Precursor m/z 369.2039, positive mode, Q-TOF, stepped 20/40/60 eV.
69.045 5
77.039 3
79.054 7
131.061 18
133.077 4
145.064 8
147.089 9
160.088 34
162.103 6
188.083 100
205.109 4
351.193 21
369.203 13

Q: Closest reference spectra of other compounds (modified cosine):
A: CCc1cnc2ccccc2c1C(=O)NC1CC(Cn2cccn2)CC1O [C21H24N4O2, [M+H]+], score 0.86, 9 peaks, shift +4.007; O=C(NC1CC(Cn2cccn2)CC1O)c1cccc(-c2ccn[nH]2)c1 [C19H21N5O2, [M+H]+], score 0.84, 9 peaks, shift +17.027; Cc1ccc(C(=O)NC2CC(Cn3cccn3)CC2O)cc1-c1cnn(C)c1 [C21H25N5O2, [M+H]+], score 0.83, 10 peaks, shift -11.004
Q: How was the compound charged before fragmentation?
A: [M+H]+
Q: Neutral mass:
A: 368.1961
Q: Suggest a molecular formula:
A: C19H24N6O2
Q: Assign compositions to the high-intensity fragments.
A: 351.193 C19H23N6O+, 205.109 C10H13N4O+, 188.083 C10H10N3O+, 162.103 C9H12N3+, 160.088 C9H10N3+, 131.061 C8H7N2+, 79.054 C6H7+, 69.045 C3H5N2+
Q: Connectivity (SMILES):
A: CN(C)c1nc2cc(C(=O)NC3CC(Cn4cccn4)CC3O)ccc2[nH]1
